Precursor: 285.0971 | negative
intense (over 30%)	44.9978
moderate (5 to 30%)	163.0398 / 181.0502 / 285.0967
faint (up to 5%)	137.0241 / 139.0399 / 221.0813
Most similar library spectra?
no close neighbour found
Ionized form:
[M+HCOO]-
Molecular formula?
C12H16O5
Q: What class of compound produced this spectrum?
Organic oxygen compounds > Organooxygen compounds > Carbonyl compounds
Biosynthetic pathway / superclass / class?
Terpenoids / Meroterpenoids
Does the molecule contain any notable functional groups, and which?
ketone, alcohol, epoxide
Name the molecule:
Acremine I
Report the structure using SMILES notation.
CC(C)(O)C1OC1C1=CC(=O)C2(C)OC2C1O
Found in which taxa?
Acremonium byssoides
Instrument:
Orbitrap ID-X
CE:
15% (normalized)
